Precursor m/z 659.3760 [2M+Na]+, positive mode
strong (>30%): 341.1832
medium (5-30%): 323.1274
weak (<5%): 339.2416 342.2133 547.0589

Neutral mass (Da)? 318.1943. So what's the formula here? C18H26N2O3. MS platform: Bruker timsTOF Pro 2. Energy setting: 20 eV. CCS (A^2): 238.3.
